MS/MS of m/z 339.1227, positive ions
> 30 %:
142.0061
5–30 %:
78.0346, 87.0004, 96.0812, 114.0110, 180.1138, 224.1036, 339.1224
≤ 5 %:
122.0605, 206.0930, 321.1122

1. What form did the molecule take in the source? [M+H]+
2. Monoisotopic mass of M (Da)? 338.1146
3. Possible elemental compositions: C10H22ClF3N4OS (-0.2 ppm), C15H19ClN4O3 (+2.5 ppm), C15H22Cl2F2N2 (+7.7 ppm), C11H15FN10S (-9.4 ppm); 77 CHNOPSFCl formulas within 10 ppm
4. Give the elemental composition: C15H19ClN4O3
5. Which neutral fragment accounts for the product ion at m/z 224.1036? C5H6ClN
6. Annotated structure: Cc1noc(CC2(O)CCCN(C(=O)c3cc(Cl)cn3C)C2)n1
7. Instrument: Bruker timsTOF Pro 2
8. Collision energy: stepped 20/40/60 eV
9. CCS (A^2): 176.5
